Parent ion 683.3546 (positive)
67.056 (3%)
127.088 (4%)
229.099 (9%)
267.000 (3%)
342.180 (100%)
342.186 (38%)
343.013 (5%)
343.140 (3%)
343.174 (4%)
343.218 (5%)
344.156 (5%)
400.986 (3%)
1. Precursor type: [2M+H]+
2. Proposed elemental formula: C19H23N3O3
3. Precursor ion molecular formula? C38H47N6O6+
4. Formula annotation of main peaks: 342.180 C19H24N3O3+, 229.099 C13H13N2O2+
5. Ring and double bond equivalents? 10
6. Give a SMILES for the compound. O=C(c1ccc2c(c1)[nH]c(=O)n2C1CCCC1)N1CC(O)(C2CC2)C1
7. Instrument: Bruker timsTOF Pro 2
8. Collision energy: 40 eV
9. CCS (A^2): 215.6
